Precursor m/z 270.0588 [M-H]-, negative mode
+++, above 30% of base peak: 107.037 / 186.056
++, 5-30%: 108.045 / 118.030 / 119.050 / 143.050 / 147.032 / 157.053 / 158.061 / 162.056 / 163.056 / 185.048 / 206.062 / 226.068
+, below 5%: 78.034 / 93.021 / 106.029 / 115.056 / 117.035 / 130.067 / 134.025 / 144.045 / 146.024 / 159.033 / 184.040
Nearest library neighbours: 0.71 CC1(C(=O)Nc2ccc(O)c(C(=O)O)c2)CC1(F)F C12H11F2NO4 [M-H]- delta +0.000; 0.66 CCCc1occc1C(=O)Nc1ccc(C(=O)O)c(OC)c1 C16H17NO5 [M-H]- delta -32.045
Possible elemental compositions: C12H11F2NO4 (+1.7 ppm), C12H14FNO3S (-6.5 ppm), C13H12F3NS (+6.7 ppm), C7H14FN3O5S (+8.3 ppm), C12H12ClF2N3 (-10.0 ppm); 29 CHNOPSFCl formulas within 10 ppm
Give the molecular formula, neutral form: C12H11F2NO4
Formula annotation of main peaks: 226.068 C11H10F2NO2-, 186.056 C11H8NO2-, 185.048 C11H7NO2-, 162.056 C9H8NO2-, 158.061 C10H8NO-, 157.053 C10H7NO-, 147.032 C8H5NO2-, 107.037 C6H5NO-
Output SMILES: O=C(O)c1cc(NC(=O)C2CC(F)(F)C2)ccc1O
Compound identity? 5-(3,3-difluorocyclobutaneamido)-2-hydroxybenzoic acid
MS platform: Bruker timsTOF Pro 2
Collision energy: 40 eV
Collision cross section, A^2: 156.1
